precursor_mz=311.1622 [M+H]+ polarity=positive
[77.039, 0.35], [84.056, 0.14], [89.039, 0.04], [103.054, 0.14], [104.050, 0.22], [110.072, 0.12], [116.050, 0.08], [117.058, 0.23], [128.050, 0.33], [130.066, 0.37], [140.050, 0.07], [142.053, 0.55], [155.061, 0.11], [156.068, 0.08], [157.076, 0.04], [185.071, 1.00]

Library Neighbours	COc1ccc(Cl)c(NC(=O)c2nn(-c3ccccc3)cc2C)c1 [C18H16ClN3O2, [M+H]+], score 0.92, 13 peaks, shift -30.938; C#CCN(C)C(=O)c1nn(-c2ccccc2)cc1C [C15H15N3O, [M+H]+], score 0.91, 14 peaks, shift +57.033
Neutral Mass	310.1542
Formula	C16H18N6O
Smiles	Cc1cn(-c2ccccc2)nc1C(=O)NC(C)c1nncn1C
Instrument	Bruker timsTOF Pro 2
Collision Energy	60 eV
Ccs	181.7
